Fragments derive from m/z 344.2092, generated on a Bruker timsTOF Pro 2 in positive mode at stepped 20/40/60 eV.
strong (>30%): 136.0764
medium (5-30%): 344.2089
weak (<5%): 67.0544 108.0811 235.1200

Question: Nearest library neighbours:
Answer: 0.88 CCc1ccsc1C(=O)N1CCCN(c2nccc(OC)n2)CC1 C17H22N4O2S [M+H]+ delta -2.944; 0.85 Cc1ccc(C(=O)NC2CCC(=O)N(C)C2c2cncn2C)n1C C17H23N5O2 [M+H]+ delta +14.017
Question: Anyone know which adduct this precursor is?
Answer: [M+H]+
Question: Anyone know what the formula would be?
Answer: C18H25N5O2
Question: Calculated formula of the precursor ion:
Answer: C18H26N5O2+
Question: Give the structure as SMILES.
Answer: c1(C2CC2)n[nH]c(C2CCC(CNC(=O)c3cc(C)n(C)c3C)O2)n1
